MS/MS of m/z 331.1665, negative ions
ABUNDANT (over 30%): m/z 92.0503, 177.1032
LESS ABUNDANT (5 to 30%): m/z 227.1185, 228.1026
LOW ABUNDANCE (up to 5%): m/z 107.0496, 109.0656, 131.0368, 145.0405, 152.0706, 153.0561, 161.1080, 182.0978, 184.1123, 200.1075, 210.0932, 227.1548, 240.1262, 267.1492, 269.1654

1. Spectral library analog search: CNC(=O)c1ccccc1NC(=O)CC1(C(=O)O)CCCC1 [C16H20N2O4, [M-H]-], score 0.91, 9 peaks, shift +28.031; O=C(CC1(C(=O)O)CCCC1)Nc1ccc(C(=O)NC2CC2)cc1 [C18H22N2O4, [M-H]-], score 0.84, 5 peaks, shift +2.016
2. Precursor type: [M-H]-
3. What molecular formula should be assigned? C18H24N2O4
4. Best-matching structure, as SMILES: CCCNC(=O)c1ccccc1NC(=O)CC1(C(=O)O)CCCC1
5. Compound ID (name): 1-({[2-(propylcarbamoyl)phenyl]carbamoyl}methyl)cyclopentane-1-carboxylic acid
6. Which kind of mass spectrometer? Bruker timsTOF Pro 2
7. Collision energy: 40 eV
8. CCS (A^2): 180.2
